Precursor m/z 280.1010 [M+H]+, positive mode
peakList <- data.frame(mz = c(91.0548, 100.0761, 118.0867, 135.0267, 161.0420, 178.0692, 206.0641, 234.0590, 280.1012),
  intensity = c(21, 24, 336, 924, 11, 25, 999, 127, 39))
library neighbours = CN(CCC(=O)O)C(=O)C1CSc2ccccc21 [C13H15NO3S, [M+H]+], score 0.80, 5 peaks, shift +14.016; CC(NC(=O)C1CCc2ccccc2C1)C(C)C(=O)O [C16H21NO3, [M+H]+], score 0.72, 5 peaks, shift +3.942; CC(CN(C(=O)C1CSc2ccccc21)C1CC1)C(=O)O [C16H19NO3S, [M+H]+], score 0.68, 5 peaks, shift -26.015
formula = C14H17NO3S
fragments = 234.0590 C12H12NO2S+; 206.0641 C11H12NOS+; 135.0267 C8H7S+; 118.0867 C5H12NO2+
diagnostic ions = 91.0548 = benzyl/tropylium
smiles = CCOC(=O)C(C)NC(=O)C1Cc2ccccc2S1
name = ethyl 2-[(2,3-dihydro-1-benzothiophen-2-yl)formamido]propanoate
instrument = Bruker timsTOF Pro 2
collision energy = 20 eV
ccs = 161.8
